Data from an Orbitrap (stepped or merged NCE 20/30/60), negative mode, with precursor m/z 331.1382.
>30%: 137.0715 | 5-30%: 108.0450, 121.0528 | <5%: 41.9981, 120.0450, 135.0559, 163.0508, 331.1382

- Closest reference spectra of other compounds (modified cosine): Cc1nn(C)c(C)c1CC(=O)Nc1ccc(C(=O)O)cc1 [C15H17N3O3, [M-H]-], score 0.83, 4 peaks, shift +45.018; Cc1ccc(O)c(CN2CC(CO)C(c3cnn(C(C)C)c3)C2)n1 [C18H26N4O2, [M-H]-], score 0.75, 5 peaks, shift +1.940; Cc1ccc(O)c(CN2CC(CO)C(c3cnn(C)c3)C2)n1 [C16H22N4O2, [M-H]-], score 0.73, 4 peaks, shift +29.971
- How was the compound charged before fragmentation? [M-H]-
- Formula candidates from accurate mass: C16H25FO4S (-0.8 ppm), C14H19F3N4O2 (-1.6 ppm), C9H25N4O7P (-1.8 ppm), C10H26FN4O3PS (+2.3 ppm), C15H24O8 (-4.9 ppm); 23 CHNOPSFCl formulas within 5 ppm
- What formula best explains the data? C14H19F3N4O2
- Assign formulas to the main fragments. 137.0715 C7H9N2O-, 135.0559 C7H7N2O-, 108.0450 C6H6NO-
- Structure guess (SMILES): Cc1c[nH]c(=O)c(CNC(=O)NC2CCN(CC(F)(F)F)C2)c1
